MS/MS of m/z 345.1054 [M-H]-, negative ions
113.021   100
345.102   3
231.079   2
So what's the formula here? C18H16F2N2O3. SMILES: COc1ccc(NC(=O)c2c(F)cccc2F)cc1N1CCCC1=O. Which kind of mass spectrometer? Orbitrap ID-X. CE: NCE 20%.
